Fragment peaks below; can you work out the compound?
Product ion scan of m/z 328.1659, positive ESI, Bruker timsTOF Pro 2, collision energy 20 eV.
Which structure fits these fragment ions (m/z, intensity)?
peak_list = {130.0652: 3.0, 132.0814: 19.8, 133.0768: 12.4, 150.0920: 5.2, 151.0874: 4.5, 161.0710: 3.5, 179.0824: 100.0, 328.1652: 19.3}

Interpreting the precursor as [M+H]+ gives M = 328.1659 - 1.0073, i.e. 327.1586 Da.
Neutral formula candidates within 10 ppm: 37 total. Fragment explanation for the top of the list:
C18H21N3O3 +1.0 ppm, 100%
C11H21N9OS -1.1 ppm, 100%
C15H22FN3O4 -2.5 ppm, 100%
C13H22ClN7O +3.6 ppm, 100%
C12H22N7O2P +4.2 ppm, 100%
Equal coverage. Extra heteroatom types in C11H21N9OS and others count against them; C18H21N3O3 stands (+1.0 ppm, RDBE 10).
Proposed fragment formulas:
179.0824 C9H11N2O2+, loss of C9H11NO
161.0710 C9H9N2O+, loss of C9H13NO2
151.0874 C8H11N2O+, loss of C10H11NO2
150.0920 C9H12NO+, loss of C9H10N2O2
133.0768 C8H9N2+, loss of C10H13NO3
132.0814 C9H10N+, loss of C9H12N2O3
130.0652 C9H8N+, loss of C9H14N2O3
The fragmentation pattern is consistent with O=C(c1c[nH]nc1C1CCOCC1)N1CC(CO)c2ccccc21, formula C18H21N3O3.
